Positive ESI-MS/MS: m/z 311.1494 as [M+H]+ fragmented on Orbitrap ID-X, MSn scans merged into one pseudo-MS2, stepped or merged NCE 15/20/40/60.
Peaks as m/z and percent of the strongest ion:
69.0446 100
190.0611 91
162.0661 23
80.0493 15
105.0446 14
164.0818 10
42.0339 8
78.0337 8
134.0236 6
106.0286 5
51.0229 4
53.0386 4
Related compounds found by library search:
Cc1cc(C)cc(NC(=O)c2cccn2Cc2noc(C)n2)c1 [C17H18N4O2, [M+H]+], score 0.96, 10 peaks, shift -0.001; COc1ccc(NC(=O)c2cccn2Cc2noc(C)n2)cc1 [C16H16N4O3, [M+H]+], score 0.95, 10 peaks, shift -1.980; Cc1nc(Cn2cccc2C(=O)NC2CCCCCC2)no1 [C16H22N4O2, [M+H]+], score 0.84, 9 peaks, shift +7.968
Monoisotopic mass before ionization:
310.1430
Formula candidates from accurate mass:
C12H18F4N4O (+1.4 ppm), C10H15FN10O (+2.2 ppm), C17H18N4O2 (-2.7 ppm); 18 CHNOPSFCl formulas within 5 ppm
State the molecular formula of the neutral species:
C17H18N4O2
Tentative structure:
CCc1ccccc1NC(=O)c1cccn1Cc1noc(C)n1
